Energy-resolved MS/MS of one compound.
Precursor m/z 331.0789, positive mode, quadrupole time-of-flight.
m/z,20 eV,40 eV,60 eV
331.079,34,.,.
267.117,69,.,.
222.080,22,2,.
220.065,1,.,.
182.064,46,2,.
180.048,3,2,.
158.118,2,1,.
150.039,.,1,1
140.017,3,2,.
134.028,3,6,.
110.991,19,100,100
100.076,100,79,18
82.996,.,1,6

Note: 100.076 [C5H10NO+] is the top peak at low CE, replaced by 110.991 [C5H3OS+] once the energy is high.
How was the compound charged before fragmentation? [M+H]+. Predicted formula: C13H18N2O4S2. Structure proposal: O=C(c1cccs1)N1CC(CS(=O)(=O)N2CCOCC2)C1.
